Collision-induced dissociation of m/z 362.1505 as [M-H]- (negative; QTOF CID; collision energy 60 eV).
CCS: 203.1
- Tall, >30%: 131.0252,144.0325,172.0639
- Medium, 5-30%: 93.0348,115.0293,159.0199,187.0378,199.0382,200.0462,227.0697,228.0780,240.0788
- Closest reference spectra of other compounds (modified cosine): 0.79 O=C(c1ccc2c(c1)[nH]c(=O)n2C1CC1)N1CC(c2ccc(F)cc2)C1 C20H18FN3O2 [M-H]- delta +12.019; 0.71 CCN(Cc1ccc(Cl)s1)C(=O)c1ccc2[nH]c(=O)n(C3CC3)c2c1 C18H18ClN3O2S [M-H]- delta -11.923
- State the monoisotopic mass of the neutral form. 363.1583
- Formula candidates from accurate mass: C21H21N3O3 (-1.4 ppm), C20H26ClNO3 (-6.5 ppm), C9H27ClN7O4P (+7.5 ppm), C19H18FN7 (-8.2 ppm); 69 CHNOPSFCl formulas within 10 ppm
- Which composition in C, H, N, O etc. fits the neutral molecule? C21H21N3O3
- What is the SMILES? O=C(c1ccc2c(c1)[nH]c(=O)n2C1CC1)N1CC(COc2ccccc2)C1
